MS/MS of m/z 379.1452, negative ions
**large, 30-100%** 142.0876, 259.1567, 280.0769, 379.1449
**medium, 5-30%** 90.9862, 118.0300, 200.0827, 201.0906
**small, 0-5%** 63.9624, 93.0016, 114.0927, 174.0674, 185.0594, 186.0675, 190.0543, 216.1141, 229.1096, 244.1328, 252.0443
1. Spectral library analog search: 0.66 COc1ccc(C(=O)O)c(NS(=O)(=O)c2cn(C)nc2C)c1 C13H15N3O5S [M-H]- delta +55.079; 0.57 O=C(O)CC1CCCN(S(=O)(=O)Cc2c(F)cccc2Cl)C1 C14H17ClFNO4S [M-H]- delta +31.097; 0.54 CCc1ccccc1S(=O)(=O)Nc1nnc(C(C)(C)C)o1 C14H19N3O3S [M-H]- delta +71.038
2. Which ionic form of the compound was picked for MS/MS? [M-H]-
3. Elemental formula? C17H24N4O4S
4. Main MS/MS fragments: 280.0769 C12H14N3O3S-; 252.0443 C10H10N3O3S-; 174.0674 C9H8N3O-; 90.9862 C2H3O2S-; 63.9624 O2S-
5. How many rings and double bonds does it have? 8
6. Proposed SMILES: COc1ccc(-c2nnc(S(=O)(=O)C(C)C(=O)NC(C)(C)C)n2C)cc1
7. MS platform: Bruker timsTOF Pro 2
8. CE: stepped 20/40/60 eV
9. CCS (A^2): 197.1
